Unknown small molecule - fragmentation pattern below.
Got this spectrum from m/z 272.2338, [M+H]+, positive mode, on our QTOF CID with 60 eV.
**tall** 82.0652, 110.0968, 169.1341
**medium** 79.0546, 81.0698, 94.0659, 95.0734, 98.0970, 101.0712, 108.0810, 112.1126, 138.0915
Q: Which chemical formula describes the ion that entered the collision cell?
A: C14H30N3O2+
Q: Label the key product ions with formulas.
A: 169.1341 C9H17N2O+; 138.0915 C8H12NO+; 110.0968 C7H12N+; 98.0970 C6H12N+; 95.0734 C6H9N+; 94.0659 C6H8N+; 82.0652 C5H8N+; 81.0698 C6H9+
Q: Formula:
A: C14H29N3O2
Q: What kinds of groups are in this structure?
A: amide, alcohol, tertiary amine, piperidine
Q: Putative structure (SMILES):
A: C(C(O)CC)N(C)CC1CCN(CC(=O)NC)CC1
